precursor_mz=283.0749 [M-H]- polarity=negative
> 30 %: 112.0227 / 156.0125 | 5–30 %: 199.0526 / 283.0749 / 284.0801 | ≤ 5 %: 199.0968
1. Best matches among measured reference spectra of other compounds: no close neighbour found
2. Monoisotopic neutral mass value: 284.0831
3. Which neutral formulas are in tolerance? C12H16N2O4S (-3.2 ppm), C12H13F5O2 (-4.9 ppm), C12H14ClFN4O (-6.5 ppm), C14H18Cl2N2 (-8.9 ppm); 43 CHNOPSFCl formulas within 10 ppm
4. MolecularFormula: C12H16N2O4S
5. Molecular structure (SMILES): C1C(CC(=O)O)OCCN1C(=O)c1nc(C)sc1C
6. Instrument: Bruker timsTOF Pro 2
7. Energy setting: 20 eV
8. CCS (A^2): 183.5
